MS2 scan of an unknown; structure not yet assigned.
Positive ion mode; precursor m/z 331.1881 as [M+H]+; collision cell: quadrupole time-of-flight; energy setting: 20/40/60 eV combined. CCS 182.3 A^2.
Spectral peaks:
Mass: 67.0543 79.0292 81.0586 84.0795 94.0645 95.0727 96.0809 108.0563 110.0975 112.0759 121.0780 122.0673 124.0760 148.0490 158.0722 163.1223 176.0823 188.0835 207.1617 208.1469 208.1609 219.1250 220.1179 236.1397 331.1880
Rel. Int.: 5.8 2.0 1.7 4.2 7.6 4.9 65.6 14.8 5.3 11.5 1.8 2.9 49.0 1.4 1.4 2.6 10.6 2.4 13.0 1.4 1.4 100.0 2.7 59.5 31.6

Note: [M+H]+ assumed; M = 331.1881 - 1.0073 = 330.1808 Da.
36 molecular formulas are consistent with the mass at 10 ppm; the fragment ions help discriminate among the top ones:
C16H22N6O2 +1.2 ppm, 99%
C13H23FN6O3 -2.3 ppm, 96%
C16H30N2OS2 +2.6 ppm, 94%
C11H23ClN10 +3.8 ppm, 84%
C15H26N2O6 +5.3 ppm, 95%
Formula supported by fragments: C16H22N6O2, +1.2 ppm, RDBE 9.
Top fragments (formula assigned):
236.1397 C12H18N3O2+, loss of C4H5N3
219.1250 C11H15N4O+, loss of C5H8N2O
124.0760 C7H10NO+, loss of C9H13N5O
108.0563 C5H6N3+, loss of C11H17N3O2
96.0809 C6H10N+, loss of C10H13N5O2
Best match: CC(C)c1nc(CN2CCC(C(=O)Nc3ncccn3)CC2)no1 [C16H22N6O2]
